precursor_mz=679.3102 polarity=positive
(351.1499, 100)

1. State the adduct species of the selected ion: [2M+Na]+
2. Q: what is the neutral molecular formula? C16H22F2N2O3
3. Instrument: Bruker timsTOF Pro 2
4. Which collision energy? 20 eV
5. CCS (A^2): 248.3
